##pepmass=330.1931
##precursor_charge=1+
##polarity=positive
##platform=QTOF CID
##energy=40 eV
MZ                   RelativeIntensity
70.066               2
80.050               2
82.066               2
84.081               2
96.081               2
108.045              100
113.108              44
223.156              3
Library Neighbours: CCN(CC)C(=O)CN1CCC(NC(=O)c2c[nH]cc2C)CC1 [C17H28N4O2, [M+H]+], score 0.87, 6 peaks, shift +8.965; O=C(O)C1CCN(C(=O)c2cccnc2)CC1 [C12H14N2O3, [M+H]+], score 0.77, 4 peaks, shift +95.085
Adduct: [M+H]+
Neutral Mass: 329.1852
Formula: C17H23N5O2
Smiles: Cc1[nH]ccc1C(=O)N1CCCN(Cc2noc(C3CC3)n2)CC1
Name: 1-[(5-cyclopropyl-1,2,4-oxadiazol-3-yl)methyl]-4-(2-methyl-1H-pyrrole-3-carbonyl)-1,4-diazepane
